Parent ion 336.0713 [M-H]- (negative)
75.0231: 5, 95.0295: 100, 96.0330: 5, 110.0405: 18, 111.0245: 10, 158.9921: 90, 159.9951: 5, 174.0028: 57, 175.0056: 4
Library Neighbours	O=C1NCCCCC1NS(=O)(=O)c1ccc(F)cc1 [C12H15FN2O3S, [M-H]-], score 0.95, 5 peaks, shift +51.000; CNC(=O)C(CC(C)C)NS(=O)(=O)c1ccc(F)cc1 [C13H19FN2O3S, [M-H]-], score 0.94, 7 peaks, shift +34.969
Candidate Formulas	C16H16FNO4S (+0.5 ppm), C16H14ClF2N3O (-2.3 ppm), C15H19Cl2F2NO (-7.7 ppm); 79 CHNOPSFCl formulas within 10 ppm
Formula	C16H16FNO4S
Fragments	174.0028 C6H5FNO2S-; 158.9921 C6H4FO2S-; 95.0295 C6H4F-; 75.0231 C6H3-
Smiles	O=C(O)C(CCc1ccccc1)NS(=O)(=O)c1cccc(F)c1
Instrument	Bruker timsTOF Pro 2
Collision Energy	40 eV
Ccs	186.2
